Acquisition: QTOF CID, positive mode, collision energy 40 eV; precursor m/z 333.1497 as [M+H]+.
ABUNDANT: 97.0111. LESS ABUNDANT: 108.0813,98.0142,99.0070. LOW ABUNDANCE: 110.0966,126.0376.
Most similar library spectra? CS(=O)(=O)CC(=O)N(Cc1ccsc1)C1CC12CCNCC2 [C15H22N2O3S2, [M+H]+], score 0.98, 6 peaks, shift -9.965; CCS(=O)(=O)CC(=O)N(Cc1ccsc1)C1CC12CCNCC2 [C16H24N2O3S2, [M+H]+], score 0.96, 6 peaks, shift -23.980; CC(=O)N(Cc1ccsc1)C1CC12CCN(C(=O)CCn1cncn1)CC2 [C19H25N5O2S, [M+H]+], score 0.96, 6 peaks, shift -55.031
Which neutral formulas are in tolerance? C11H23ClF2N4O3 (-0.8 ppm), C15H20N6OS (+1.5 ppm), C9H22F2N6O3S (-5.4 ppm), C14H24N2O5S (+5.5 ppm); 52 CHNOPSFCl formulas within 10 ppm
Formula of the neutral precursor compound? C15H20N6OS
Detected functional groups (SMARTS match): amide, secondary amine, piperidine, thiophene
Top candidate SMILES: O=C(Cn1cnnn1)N(Cc1ccsc1)C1CC12CCNCC2
Known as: N-{6-azaspiro[2.5]octan-1-yl}-2-(1H-1,2,3,4-tetrazol-1-yl)-N-[(thiophen-3-yl)methyl]acetamide
